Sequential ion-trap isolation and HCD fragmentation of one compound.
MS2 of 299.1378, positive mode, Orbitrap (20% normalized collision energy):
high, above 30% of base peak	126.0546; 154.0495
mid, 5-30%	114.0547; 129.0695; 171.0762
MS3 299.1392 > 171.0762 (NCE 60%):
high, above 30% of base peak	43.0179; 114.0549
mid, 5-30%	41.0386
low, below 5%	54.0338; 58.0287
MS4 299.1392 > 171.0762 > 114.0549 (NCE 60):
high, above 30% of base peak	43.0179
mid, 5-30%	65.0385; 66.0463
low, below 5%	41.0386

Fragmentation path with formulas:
C17H19N2O3+ -(C10H8)-> C7H11N2O3+ -(C2H3NO)-> C5H8NO2+
Question: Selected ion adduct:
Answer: [M+H]+
Question: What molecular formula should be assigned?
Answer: C17H18N2O3
Question: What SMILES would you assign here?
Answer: Cc1cc(COCC(=O)N2C3CCC2c2ccccc23)no1
